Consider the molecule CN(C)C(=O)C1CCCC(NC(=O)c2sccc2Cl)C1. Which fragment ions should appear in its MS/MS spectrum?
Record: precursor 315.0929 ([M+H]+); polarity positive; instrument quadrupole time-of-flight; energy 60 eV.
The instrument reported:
strong (>30%): 72.0446 [C3H6NO+] 144.9513 [C5H2ClOS+]
medium (5-30%): 79.0545 [C6H7+] 81.0700 [C6H9+] 100.0762 [C5H10NO+] 116.9563 [C4H2ClS+] 154.1230 [C9H16NO+]
